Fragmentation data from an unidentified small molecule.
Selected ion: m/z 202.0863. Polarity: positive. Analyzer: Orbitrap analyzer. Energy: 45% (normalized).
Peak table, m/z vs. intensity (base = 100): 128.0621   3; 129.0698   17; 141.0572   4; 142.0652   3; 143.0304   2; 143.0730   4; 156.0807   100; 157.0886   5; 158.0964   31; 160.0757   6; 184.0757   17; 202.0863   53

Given [M+H]+, one obtains M = 202.0863 - 1.0073 = 201.0790 Da.
5 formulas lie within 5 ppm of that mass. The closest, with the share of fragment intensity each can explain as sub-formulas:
C12H11NO2 +0.2 ppm, 99%
C4H13ClFN5O -1.2 ppm, 9%
C5H11N7S -3.2 ppm, 0%
C7H14F3NS -4.4 ppm, 0%
C7H12ClN5 +4.5 ppm, 0%
The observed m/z 156.0807 matches C11H10N+, which is contained in C12H11NO2 and absent from C4H13ClFN5O.
Chosen: C12H11NO2. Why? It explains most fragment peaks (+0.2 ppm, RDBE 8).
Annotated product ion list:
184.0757 C12H10NO+, loss of water (H2O)
160.0757 C10H10NO+, loss of C2H2O
158.0964 C11H12N+, loss of carbon dioxide (CO2)
157.0886 C11H11N+, loss of CHO2
156.0807 C11H10N+, loss of formic acid (or H2O + CO) (CH2O2)
143.0730 C10H9N+, loss of C2H3O2
141.0572 C10H7N+, loss of C2H5O2
Spectrum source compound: Cc1ccc2cc(C(=O)O)c(C)nc2c1, C12H11NO2.
